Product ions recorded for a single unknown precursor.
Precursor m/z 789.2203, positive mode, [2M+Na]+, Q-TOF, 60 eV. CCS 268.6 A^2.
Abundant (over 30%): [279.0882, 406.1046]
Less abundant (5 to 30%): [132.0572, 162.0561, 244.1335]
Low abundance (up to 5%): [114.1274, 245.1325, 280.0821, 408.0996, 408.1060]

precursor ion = C32H42N6NaO12S2+
formula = C16H21N3O6S
rdbe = 8
groups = amide, sulfonamide, benzene ring, piperazine, morpholine
smiles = O=C(c1ccc2c(c1)OCO2)N1CCN(S(=O)(=O)N2CCOCC2)CC1
